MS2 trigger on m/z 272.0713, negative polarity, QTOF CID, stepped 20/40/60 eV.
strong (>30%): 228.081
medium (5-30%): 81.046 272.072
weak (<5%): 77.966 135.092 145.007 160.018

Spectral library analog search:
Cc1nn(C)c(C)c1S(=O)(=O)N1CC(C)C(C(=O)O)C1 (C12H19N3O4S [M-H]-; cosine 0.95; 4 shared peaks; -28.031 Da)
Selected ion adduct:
[M-H]-
Candidate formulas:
C10H15N3O4S (+0.9 ppm), C8H17F2N3OS2 (+1.7 ppm), C8H17FNO6P (+3.0 ppm), C8H12FN7OS (-8.2 ppm); 38 CHNOPSFCl formulas within 10 ppm
Based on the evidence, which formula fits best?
C10H15N3O4S
Can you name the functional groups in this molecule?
carboxylic acid, sulfonamide, piperidine, pyrazole
Assigned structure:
n1cc(S(=O)(=O)N2CCCC(C(=O)O)C2)cn1C
